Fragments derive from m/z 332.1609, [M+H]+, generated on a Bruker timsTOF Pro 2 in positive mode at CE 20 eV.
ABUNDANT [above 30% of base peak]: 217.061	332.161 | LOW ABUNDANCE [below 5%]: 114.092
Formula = C17H21N3O4
Name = 4-{3-[5-(methoxymethyl)-1,3,4-oxadiazol-2-yl]benzoyl}-6-methyl-1,4-oxazepane
Smiles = COCc1nnc(-c2cccc(C(=O)N3CCOCC(C)C3)c2)o1
